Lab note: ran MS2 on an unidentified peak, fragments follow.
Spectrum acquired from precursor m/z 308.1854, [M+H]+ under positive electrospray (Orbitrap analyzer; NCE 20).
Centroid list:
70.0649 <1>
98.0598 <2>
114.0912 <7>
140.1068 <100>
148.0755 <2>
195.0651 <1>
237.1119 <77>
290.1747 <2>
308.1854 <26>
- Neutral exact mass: 307.1784
- What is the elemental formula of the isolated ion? C17H26NO4+
- Peak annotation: 237.1119 C13H17O4+, 140.1068 C8H14NO+, 114.0912 C6H12NO+
- What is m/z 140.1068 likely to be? C8H14NO+
- Losses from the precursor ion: C4H9N (pyrrolidine) to 237.1119
- Proposed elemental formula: C17H25NO4
- Index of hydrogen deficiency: 6
- State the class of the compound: Organooxygen compounds / Carbonyl compounds
- What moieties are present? ketone, methoxy, tertiary amine, benzene ring, pyrrolidine
- Output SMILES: COc1cc(OC)c(C(=O)CCCN2CCCC2)c(OC)c1
- What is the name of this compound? Buflomedil
